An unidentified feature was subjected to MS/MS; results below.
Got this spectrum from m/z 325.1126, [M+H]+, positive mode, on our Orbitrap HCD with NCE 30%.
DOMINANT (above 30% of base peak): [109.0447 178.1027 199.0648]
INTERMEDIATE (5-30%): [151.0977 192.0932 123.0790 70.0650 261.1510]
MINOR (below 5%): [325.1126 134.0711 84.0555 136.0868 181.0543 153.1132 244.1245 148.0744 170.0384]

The [M+H]+ assignment implies a neutral mass of 325.1126 - 1.0073 = 324.1053 Da.
Exam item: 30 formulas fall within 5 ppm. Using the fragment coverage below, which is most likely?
C14H17FN4O2S -0.9 ppm, 100%
C12H11F3N8 -1.7 ppm, 80%
C11H15F3N4O4 +2.4 ppm, 91%
C11H18F2N4O3S -4.5 ppm, 92%
Record: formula C14H17FN4O2S; mass accuracy -0.9 ppm; RDBE 8; chosen by fragment support.
So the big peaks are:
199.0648 C7H11N4OS+, loss of C7H7FO
151.0977 C7H11N4+, loss of C7H7FO2S
123.0790 C6H9N3+, loss of C8H9FNO2S
109.0447 C7H6F+, loss of C7H12N4O2S; fluorobenzyl
70.0650 C4H8N+, loss of C10H10FN3O2S; pyrrolinium (proline/pyrrolidine immonium)
Which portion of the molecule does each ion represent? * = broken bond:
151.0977 *N1CCCC1c1n[nH]c(C)n1
123.0790 *CCC(*)c1n[nH]c(C)n1
109.0447 *Cc1cccc(F)c1
70.0650 *C1CCCN1*
These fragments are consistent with 3-{1-[(3-FLUOROPHENYL)METHANESULFONYL]PYRROLIDIN-2-YL}-5-METHYL-4H-1,2,4-TRIAZOLE, C14H17FN4O2S (c1(F)cccc(CS(=O)(=O)N2CCCC2c2n[nH]c(C)n2)c1).
